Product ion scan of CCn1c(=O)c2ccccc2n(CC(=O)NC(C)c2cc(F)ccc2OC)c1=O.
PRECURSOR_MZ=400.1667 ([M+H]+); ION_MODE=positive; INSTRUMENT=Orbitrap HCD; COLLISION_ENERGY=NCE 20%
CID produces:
abundant [> 30 %]: 153.071 [C9H10FO+],231.077 [C12H11N2O3+]
less abundant [5–30 %]: 203.082 [C11H11N2O2+]
low abundance [≤ 5 %]: 248.103 [C12H14N3O3+]
